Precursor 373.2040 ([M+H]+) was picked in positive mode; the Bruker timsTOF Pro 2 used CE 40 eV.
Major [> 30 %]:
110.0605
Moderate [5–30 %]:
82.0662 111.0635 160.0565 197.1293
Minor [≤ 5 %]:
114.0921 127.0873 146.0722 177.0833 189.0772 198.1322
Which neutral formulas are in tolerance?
C11H28N6O8 (-0.4 ppm), C14H31Cl2FN6 (-1.1 ppm), C20H25FN4O2 (+1.5 ppm), C15H25F5N4O (+5.0 ppm), C15H23F3N8 (-8.2 ppm); 64 CHNOPSFCl formulas within 10 ppm
From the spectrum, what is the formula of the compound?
C20H25FN4O2
Give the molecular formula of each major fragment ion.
197.1293 C10H17N2O2+, 160.0565 C10H7FN+, 114.0921 C6H12NO+, 110.0605 C6H8NO+, 82.0662 C5H8N+
Functional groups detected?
lactam, secondary amine, tertiary amine, benzene ring, pyridine, morpholine, aryl fluoride
Please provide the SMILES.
O=C1CC(NCc2cc(F)cc3cccnc23)CN1CCN1CCOCC1
